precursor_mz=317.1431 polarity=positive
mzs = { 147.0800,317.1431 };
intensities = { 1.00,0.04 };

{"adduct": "[M+H]+", "neutral_mass": "316.1358", "formula": "C16H20N4OS", "precursor_ion": "C16H21N4OS+", "fragments": "147.0800 C10H11O+", "groups": "amide, benzene ring, piperazine", "smiles": "CCCc1ccc(C(=O)N2CCN(c3cnsn3)CC2)cc1", "instrument": "Orbitrap ID-X", "collision_energy": "NCE 20"}
